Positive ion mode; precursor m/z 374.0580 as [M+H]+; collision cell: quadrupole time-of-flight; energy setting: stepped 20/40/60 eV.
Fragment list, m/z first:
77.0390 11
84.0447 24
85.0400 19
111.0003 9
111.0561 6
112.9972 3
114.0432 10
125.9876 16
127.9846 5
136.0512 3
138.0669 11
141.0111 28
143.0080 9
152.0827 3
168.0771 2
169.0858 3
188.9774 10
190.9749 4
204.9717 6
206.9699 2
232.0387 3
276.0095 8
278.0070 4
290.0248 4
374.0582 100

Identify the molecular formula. C14H16ClN3O5S. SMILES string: c1(Cl)ccc(OC)cc1S(=O)(=O)N1CCOC(c2nnc(C)o2)C1.
